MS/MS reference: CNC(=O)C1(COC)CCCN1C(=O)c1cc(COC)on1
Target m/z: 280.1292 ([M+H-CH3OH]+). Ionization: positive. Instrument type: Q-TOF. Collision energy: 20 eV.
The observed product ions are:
mass	relative abundance	Ion
82.065	6	C5H8N+
110.060	4	C6H8NO+
123.092	8	C7H11N2+
135.092	11
140.035	2	C6H6NO3+
163.087	9	C9H11N2O+
167.083	4	C8H11N2O2+
177.067	4	C9H9N2O2+
189.067	3	C10H9N2O2+
191.082	3	C10H11N2O2+
195.113	3	C10H15N2O2+
221.093	3	C11H13N2O3+
223.109	4	C11H15N2O3+
237.088	9	C11H13N2O4+
239.103	22	C11H15N2O4+
249.088	6	C12H13N2O4+
252.133	2	C12H18N3O3+
280.130	100	C13H18N3O4+
